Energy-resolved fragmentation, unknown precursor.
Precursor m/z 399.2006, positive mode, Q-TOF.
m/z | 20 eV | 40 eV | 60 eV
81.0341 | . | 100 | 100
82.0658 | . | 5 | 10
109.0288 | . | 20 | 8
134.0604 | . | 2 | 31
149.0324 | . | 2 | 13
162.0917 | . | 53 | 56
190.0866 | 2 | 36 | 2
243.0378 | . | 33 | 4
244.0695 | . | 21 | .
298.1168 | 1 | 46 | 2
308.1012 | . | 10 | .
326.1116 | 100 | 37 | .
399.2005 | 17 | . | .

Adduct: [M+H]+
Formula: C19H25F3N4O2
Smiles: CCN(CC)Cc1ccc(C(=O)N2CCCC(n3ccc(C(F)(F)F)n3)C2)o1
